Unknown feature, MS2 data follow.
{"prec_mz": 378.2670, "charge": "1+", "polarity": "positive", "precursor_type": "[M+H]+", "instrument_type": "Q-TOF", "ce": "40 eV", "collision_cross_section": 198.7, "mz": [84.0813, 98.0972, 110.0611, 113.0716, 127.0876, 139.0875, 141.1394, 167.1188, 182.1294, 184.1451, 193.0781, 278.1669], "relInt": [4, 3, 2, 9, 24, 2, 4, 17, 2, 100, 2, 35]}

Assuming [M+H]+, what neutral mass results? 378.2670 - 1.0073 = 377.2597 Da.
Mass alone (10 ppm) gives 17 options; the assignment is C20H32FN5O, error +1.7 ppm, RDBE 7.
Consistent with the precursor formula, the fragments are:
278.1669 C15H21FN3O+, loss of C5H12N2
184.1451 C9H18N3O+, loss of C11H15FN2
167.1188 C9H15N2O+, loss of C11H18FN3
141.1394 C8H17N2+, loss of C12H16FN3O
127.0876 C6H11N2O+, loss of C14H22FN3
113.0716 C5H9N2O+, loss of C15H24FN3
84.0813 C5H10N+, loss of C15H23FN4O; tetrahydropyridinium (piperidine type)
Give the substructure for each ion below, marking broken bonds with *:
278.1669 *CC(C)NC(=O)N1CCC(Nc2ccccc2F)CC1
184.1451 *C(=O)NC(C)CN1CCN(C)CC1
167.1188 *CC(C)NC(=O)N1CCC(*)CC1
141.1394 *C(C)CN1CCN(C)CC1
Best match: C1CN(CC(C)NC(=O)N2CCC(Nc3ccccc3F)CC2)CCN1C [C20H32FN5O]
